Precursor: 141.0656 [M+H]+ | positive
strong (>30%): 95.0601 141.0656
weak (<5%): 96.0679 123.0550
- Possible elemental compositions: C6H8N2O2 (-1.8 ppm)
- Formula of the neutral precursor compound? C6H8N2O2
- Identify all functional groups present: carboxylic acid, pyrazole
- Any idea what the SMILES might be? Cn1nccc1CC(=O)O
- Which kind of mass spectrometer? Orbitrap ID-X
- Which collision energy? NCE 20
